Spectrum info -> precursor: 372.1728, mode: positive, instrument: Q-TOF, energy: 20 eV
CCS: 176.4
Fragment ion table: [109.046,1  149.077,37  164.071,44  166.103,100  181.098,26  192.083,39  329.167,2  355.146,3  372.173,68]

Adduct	[M+H]+
Formula	C20H22FN3O3
Name	N-{[3-(carbamoylmethoxy)phenyl]methyl}-2-(3-fluorophenyl)pyrrolidine-1-carboxamide
Smiles	NC(=O)COc1cccc(CNC(=O)N2CCCC2c2cccc(F)c2)c1
